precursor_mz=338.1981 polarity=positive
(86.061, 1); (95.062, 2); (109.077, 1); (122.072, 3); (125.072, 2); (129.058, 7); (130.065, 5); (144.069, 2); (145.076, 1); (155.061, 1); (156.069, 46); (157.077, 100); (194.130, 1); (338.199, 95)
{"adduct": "[M+H]+", "candidate_formulas": "C19H23N5O (+1.7 ppm), C11H27N7O3S (+3.6 ppm), C16H29F2NO2S (+6.3 ppm), C14H29FN3O3P (-6.6 ppm); 23 CHNOPSFCl formulas within 10 ppm", "formula": "C19H23N5O", "smiles": "CN1CCOC(CNc2ccnc3ccccc23)C1c1ccnn1C", "name": "N-{[(2S,3S)-4-methyl-3-(1-methyl-1H-pyrazol-5-yl)morpholin-2-yl]methyl}quinolin-4-amine", "instrument": "Bruker timsTOF Pro 2", "collision_energy": "20/40/60 eV combined", "ccs": "263.1"}
